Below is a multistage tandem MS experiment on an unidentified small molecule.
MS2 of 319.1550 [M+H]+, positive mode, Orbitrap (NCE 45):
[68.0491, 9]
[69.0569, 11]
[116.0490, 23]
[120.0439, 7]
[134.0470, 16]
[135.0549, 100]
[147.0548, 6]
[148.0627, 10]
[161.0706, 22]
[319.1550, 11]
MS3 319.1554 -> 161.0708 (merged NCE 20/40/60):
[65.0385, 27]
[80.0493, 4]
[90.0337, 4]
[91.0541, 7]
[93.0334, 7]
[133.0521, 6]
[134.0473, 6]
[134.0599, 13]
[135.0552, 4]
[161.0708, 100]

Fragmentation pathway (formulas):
C19H19N4O+ -(C10H10N2)-> C9H9N2O+
Deduce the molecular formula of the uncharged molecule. C19H18N4O
SMILES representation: N#Cc1cccc(CN2CCN(c3nc4ccccc4o3)CC2)c1
